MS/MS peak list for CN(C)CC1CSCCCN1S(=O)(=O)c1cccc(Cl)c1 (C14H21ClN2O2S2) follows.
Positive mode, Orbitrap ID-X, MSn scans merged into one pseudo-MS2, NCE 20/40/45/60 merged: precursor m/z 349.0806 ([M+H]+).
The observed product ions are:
(349.080, 100) <C14H22ClN2O2S2+>|(304.023, 13) <C12H15ClNO2S2+>|(230.004, 3) <C9H9ClNO2S+>|(218.004, 6) <C8H9ClNO2S+>
(174.961, 10) <C6H4ClO2S+>|(139.006, 8)|(129.060, 12) <C6H11NS+>|(129.010, 6)
(116.053, 3) <C5H10NS+>|(102.037, 6) <C4H8NS+>|(96.081, 4) <C6H10N+>|(87.026, 11) <C4H7S+>
(84.080, 40) <C5H10N+>|(82.065, 4) <C5H8N+>|(75.023, 11) <C6H3+>|(69.057, 5) <C4H7N+>
(68.049, 4) <C4H6N+>|(61.010, 12) <C2H5S+>|(58.065, 7) <C3H8N+>|(42.034, 3) <C2H4N+>
